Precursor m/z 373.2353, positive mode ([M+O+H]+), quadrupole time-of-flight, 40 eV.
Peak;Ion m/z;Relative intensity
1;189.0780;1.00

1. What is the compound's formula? C19H28N6O
2. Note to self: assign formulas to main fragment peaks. 189.0780 C9H9N4O+
3. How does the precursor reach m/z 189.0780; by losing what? C10H20N2O
4. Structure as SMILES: Cc1nn(C)c(-n2cccn2)c1C(=O)N1CCCC(N2CCCC2)CC1
